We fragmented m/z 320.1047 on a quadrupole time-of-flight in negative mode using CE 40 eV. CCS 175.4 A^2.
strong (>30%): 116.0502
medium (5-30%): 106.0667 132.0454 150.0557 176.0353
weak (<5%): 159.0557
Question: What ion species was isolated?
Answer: [M-H]-
Question: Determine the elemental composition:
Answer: C18H15N3O3
Question: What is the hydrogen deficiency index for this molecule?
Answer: 13
Question: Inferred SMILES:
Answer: Cc1ccc(C(=O)O)cc1NC(=O)c1ccccc1-n1cccn1
